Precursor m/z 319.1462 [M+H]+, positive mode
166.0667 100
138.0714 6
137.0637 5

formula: C17H19FN2O3
precursor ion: C17H20FN2O3+
fragments: 166.0667 C9H9FNO+, 138.0714 C8H9FN+, 137.0637 C8H8FN+
groups: amide, alcohol, methoxy, aniline nitrogen, benzene ring, aryl fluoride
smiles: COc1ccc(NC(=O)c2ccc(N(C)C)cc2F)cc1CO
instrument: Bruker timsTOF Pro 2
collision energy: 40 eV
ccs: 177.2
